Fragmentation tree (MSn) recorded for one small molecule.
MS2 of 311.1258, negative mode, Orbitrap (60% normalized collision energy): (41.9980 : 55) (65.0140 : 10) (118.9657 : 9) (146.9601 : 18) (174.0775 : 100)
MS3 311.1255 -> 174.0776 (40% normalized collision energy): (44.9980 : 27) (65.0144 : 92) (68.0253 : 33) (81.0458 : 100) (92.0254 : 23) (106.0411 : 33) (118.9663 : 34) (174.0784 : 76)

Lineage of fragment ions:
C15H15N6O2- -(C7H7NO2)-> C8H8N5-
Fragmented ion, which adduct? [M-H]-. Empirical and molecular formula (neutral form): C15H16N6O2. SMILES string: Cc1nccn1-c1cc(NCCNC(=O)c2ccco2)ncn1.
